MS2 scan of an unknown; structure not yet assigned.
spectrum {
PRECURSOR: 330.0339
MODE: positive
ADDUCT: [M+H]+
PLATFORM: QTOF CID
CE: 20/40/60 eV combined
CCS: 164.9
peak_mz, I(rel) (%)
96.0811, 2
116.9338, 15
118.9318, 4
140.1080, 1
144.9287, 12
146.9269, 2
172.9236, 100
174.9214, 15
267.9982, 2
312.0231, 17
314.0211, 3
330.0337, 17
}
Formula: C13H16BrNO4
Functional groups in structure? carboxylic acid; amide; furan; aryl bromide
SMILES: O=C(O)CC1CCCN(C(=O)c2coc(Br)c2)CC1
